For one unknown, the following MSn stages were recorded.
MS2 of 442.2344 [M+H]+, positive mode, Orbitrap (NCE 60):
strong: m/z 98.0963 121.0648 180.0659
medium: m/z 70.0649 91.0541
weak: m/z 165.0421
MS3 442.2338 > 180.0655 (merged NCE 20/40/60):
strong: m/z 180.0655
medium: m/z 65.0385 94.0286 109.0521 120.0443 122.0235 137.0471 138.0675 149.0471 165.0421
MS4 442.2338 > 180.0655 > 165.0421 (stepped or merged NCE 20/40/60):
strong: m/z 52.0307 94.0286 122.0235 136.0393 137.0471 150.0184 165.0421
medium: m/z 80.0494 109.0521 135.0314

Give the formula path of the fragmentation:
C24H32N3O5+ -(C15H22N2O2)-> C9H10NO3+ -(CH3)-> C8H7NO3+
Write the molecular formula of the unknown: C24H31N3O5. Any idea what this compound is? N1-(3,5-DIMETHOXYPHENYL)-N3-[(3-METHOXYPHENYL)METHYL]-3-METHYLPIPERIDINE-1,3-DICARBOXAMIDE. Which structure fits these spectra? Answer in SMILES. COc1cccc(CNC(=O)C2(C)CCCN(C(=O)Nc3cc(OC)cc(OC)c3)C2)c1.
